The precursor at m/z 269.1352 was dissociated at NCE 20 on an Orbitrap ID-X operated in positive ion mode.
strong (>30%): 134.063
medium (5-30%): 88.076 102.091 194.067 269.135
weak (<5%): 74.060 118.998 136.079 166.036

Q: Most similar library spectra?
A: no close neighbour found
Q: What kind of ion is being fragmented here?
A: [M+H]+
Q: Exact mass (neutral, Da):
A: 268.1279
Q: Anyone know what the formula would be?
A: C10H24N2O2S2
Q: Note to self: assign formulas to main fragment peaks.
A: 194.067 C7H16NOS2+; 134.063 C5H12NOS+; 102.091 C5H12NO+
Q: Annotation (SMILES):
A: C(CSSCCN(C)CCO)N(C)CCO
